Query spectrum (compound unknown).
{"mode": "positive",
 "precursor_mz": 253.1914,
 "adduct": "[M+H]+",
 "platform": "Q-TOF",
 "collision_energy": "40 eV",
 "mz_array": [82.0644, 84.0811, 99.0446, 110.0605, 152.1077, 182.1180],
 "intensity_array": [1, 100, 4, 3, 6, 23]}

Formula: C14H24N2O2
Smiles: O=C(C1CCOC1)N1CCCC(N2CCCC2)C1
